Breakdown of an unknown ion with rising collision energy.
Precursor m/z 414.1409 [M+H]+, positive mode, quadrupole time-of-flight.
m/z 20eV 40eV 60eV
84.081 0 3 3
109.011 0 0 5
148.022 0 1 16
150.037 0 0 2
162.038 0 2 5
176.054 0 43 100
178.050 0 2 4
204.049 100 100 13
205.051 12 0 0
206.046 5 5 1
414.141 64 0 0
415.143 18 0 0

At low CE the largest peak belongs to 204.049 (C11H10NOS+); by high CE, 176.054 (C10H10NS+) is largest.
- Assign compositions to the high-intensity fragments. 204.049 C11H10NOS+; 176.054 C10H10NS+; 148.022 C8H6NS+
- Predicted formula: C22H24ClN3OS
- Give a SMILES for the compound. O=C(CCCc1nc2ccccc2s1)N1CCC(Nc2ccccc2Cl)CC1
